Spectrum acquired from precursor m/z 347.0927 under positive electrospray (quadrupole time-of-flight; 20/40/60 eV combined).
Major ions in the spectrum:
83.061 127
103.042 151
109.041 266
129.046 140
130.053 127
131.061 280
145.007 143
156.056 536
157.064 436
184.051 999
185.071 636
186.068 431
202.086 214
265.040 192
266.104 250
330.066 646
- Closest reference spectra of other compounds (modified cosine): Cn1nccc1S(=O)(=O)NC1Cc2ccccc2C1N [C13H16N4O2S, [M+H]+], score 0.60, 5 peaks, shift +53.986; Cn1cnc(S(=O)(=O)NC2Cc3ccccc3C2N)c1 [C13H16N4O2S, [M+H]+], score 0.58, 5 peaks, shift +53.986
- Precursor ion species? [M+H]+
- Candidate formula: C14H14N6O3S
- What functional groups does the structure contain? amide; aniline nitrogen; sulfonamide; benzene ring; pyrazole
- SMILES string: Cn1cc(S(=O)(=O)Nc2ccccc2-n2ccc(C(N)=O)n2)cn1
